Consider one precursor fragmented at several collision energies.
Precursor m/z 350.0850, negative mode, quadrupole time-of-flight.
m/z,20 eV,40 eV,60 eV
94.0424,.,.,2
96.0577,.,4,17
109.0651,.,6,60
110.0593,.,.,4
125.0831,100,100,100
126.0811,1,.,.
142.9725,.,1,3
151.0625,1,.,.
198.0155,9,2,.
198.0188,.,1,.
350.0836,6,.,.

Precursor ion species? [M-H]-
Fragment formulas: 125.0831 C5H9N4-; 96.0577 C4H6N3-
Give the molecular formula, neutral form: C15H18ClN5OS
Translate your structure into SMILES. CCc1nc(CNC(=O)NC2CCSc3ccc(Cl)cc32)n[nH]1
What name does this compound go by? 1-(6-chloro-3,4-dihydro-2H-1-benzothiopyran-4-yl)-3-[(5-ethyl-1H-1,2,4-triazol-3-yl)methyl]urea
